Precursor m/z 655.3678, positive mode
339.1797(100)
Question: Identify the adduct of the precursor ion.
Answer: [2M+Na]+
Question: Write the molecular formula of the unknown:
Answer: C17H24N4O2
Question: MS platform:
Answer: Bruker timsTOF Pro 2
Question: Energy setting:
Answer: 20/40/60 eV combined
Question: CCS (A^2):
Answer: 249.2
